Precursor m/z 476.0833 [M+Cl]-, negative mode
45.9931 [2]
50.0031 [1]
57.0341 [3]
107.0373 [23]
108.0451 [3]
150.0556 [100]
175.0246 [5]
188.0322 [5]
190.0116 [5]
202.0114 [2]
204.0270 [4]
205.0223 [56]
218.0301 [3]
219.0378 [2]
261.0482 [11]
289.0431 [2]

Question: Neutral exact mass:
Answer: 441.1148
Question: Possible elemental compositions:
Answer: C19H18F3N3O6 (-2.0 ppm), C14H24FN5O6S2 (-3.0 ppm), C20H22F2NO6P (-3.1 ppm), C17H17F6N3O4 (+3.6 ppm); 133 CHNOPSFCl formulas within 5 ppm
Question: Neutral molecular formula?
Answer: C19H18F3N3O6
Question: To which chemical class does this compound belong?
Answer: Anilides
Question: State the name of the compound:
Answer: Andarine
Question: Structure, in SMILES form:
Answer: CC(=O)Nc1ccc(OCC(C)(O)C(=O)Nc2ccc([N+](=O)[O-])c(C(F)(F)F)c2)cc1
Question: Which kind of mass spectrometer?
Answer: Orbitrap ID-X
Question: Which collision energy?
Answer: NCE 60%
